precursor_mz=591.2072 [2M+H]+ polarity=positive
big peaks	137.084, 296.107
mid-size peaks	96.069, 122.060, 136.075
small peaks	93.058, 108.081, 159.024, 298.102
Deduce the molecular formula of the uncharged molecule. C13H17N3O3S. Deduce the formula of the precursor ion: C26H35N6O6S2+. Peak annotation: 136.075 C8H10NO+, 122.060 C7H8NO+, 108.081 C7H10N+, 96.069 C5H8N2+. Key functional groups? methoxy; aniline nitrogen; sulfonamide; benzene ring; pyrazole. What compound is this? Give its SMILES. COc1ccc(C)cc1NS(=O)(=O)c1cn(C)nc1C. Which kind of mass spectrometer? Bruker timsTOF Pro 2. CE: stepped 20/40/60 eV. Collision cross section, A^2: 236.4.
